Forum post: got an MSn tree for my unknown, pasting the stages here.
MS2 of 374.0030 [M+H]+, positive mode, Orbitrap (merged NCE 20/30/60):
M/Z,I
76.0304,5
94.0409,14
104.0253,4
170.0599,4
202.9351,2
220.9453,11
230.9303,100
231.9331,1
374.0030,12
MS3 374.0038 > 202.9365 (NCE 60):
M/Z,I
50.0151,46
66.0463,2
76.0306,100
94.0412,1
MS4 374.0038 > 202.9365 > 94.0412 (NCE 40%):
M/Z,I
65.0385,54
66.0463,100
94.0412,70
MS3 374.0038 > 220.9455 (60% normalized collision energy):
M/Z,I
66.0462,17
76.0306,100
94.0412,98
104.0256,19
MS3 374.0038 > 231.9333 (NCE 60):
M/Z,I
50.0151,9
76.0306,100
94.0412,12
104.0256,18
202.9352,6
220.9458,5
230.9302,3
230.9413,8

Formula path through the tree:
C17H13INO+ -(C11H9NO)-> C6H4I+
Q: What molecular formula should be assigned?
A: C17H12INO
Q: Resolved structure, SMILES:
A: O=C(c1ccc(I)cc1)c1c[nH]cc1-c1ccccc1
Q: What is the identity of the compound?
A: (4-iodophenyl)(4-phenyl-1H-pyrrol-3-yl)methanone
